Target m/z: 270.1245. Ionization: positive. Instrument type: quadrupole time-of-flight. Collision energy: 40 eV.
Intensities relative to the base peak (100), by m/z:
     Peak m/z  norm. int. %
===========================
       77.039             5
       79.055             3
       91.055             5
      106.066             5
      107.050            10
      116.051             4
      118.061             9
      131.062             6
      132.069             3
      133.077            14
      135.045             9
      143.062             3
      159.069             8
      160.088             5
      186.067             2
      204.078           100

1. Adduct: [M+H]+
2. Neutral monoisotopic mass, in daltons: 269.1164
3. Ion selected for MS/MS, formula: C15H16N3O2+
4. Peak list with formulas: 204.078 C10H10N3O2+; 135.045 C8H7O2+; 107.050 C7H7O+
5. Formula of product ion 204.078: C10H10N3O2+
6. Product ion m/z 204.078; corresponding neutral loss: C5H6
7. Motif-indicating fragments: 77.039 = phenyl
8. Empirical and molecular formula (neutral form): C15H15N3O2
9. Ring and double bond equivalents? 10
10. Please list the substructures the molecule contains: ester; benzene ring; alkyne
11. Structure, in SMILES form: n1(-c2ccc(C(=O)OCCC#CC)cc2C)cncn1
